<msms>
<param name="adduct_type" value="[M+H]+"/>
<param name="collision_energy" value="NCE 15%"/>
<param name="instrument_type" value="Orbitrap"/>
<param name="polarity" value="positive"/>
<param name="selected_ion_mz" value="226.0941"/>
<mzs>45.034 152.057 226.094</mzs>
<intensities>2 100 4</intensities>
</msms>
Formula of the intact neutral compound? C8H11N5O3. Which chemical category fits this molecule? Imidazopyrimidines / Purines and purine derivatives. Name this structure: acyclovir. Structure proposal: Nc1nc(=O)c2ncn(COCCO)c2[nH]1.
